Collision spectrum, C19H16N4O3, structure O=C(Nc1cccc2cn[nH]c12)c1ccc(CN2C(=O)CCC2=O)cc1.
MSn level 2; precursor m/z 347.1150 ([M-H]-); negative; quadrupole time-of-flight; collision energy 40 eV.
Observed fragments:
**> 30 %** 98.025 158.036
**5–30 %** 132.057 236.083 250.099 347.115
**≤ 5 %** 291.112
Collision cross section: 193.5
